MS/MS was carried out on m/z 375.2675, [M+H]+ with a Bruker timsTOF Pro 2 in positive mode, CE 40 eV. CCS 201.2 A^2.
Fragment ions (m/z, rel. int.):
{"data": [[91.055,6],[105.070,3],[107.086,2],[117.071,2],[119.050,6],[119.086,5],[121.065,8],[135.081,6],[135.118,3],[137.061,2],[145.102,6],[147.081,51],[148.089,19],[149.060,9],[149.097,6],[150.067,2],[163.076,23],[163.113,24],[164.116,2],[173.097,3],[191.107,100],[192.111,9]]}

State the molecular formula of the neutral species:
C22H34N2O3
Write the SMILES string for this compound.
CC1Cc2cc(OCC)c(CN3CCC(CN4CCOCC4)CC3)cc2O1
